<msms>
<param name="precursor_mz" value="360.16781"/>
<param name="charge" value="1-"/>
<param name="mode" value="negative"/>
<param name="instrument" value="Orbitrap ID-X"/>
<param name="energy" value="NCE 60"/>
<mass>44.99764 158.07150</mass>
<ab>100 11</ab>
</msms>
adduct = [M+HCOO]-
neutral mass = 315.1695
candidate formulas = C16H21N5O2 (+0.3 ppm), C8H23ClFN9O (-0.7 ppm), C10H27Cl2N7 (-2.8 ppm), C11H22ClN9 (+3.0 ppm), C11H21F4N5O (+4.4 ppm); 12 CHNOPSFCl formulas within 5 ppm
formula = C16H21N5O2
smiles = Cn1nccc1-c1ccc(CNC(=O)NC2CCOCC2)cn1
